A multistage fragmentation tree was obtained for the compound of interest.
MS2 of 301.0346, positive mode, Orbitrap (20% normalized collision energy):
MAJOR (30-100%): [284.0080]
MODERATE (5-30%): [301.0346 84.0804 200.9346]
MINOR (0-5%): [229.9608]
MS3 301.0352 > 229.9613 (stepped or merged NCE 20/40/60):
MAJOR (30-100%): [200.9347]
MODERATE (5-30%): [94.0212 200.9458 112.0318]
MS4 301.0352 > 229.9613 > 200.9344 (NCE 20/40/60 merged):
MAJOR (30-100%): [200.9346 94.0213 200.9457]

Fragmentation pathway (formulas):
C12H15BrFN2O+ -(C4H9N)-> C8H6BrFNO+ -(CH3N)-> C7H3BrFO+
PRECURSOR_TYPE: [M+H]+. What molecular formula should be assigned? C12H14BrFN2O. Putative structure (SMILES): NCC1CCCN1C(=O)c1ccc(Br)cc1F.
